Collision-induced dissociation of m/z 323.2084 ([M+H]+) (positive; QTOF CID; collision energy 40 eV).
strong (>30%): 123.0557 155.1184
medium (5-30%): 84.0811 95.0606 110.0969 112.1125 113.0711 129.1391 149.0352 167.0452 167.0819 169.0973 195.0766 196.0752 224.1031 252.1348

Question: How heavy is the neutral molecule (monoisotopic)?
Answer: 322.2005
Question: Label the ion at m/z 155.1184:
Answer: C8H15N2O+
Question: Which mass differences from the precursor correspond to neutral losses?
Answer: C4H9N (pyrrolidine) to 252.1348
Question: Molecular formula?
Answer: C16H26N4O3
Question: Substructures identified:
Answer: ester, tertiary amine, urea, pyrrolidine
Question: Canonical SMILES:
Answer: c1c(NC(=O)NCCCN2CCCC2)cn(C)c1C(=O)OCC
